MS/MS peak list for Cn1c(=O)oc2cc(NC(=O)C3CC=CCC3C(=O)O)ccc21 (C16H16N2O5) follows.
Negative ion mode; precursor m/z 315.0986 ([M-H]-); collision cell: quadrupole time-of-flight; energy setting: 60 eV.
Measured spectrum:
peakList = [
    (175.015, 32.1, "C8H3N2O3-"),
    (148.028, 100.0, "C7H4N2O2-"),
    (120.032, 23.8),
    (119.025, 9.9, "C6H3N2O-"),
    (107.050, 2.9, "C7H7O-"),
    (77.014, 3.5)
]
Ion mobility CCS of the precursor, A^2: 176.3
